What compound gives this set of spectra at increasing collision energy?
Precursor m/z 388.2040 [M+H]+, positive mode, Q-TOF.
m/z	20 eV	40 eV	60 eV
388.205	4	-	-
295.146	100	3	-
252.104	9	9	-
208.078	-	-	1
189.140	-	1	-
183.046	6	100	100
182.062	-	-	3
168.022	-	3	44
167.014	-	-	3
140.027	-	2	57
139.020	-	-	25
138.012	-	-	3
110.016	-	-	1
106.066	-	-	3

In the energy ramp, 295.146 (C15H20FN2O3+) starts as the base peak and 183.046 (C9H8FO3+) ends as it.
Formula: C21H26FN3O3
Smiles: COc1ccc(F)c(C(=O)NC2CCN(CCc3ccncc3)CC2)c1OC
Name: 6-fluoro-2,3-dimethoxy-N-{1-[2-(pyridin-4-yl)ethyl]piperidin-4-yl}benzamide
